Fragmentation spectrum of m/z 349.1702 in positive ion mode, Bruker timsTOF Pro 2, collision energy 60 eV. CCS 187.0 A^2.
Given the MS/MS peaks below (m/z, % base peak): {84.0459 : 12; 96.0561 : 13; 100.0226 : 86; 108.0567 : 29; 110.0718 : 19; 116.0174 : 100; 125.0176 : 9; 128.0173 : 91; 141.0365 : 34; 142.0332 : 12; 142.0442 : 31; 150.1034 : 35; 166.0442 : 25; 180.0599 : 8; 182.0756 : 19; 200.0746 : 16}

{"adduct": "[M+H]+", "precursor_ion": "C17H25N4O2S+", "formula": "C17H24N4O2S", "groups": "lactam; thioether", "smiles": "O=C1C(Sc2nnc(C3CC3)n2C2CC2)CCN1C1CCOCC1"}
